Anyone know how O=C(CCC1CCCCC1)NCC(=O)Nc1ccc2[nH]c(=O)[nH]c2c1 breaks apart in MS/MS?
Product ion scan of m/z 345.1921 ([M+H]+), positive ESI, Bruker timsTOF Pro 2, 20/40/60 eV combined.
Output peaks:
79.054 13 C6H7+
93.070 22 C7H9+
121.102 60 C9H13+
139.112 26 C9H15O+
150.067 100 C7H8N3O+
168.137 24 C10H18NO+
196.133 52 C11H18NO2+
207.089 17 C9H11N4O2+
Ion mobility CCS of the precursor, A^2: 197.7
